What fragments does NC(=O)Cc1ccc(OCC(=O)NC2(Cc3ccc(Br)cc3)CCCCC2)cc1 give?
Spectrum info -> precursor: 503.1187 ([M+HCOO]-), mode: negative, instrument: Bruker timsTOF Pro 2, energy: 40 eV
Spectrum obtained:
#M/Z|norm. int.|assignment
150.0557|1.00|C8H8NO2-
78.9178|0.30|Br-
168.9660|0.22|C7H6Br-
457.1113|0.21|C23H26BrN2O3-
229.1333|0.13|C14H17N2O-
244.1326|0.04|C15H18NO2-
287.1392|0.03|C16H19N2O3-
207.0780|0.03|C10H11N2O3-
107.0522|0.02|C7H7O-
163.0609|0.02|
287.1445|0.02|
Collision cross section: 208.7
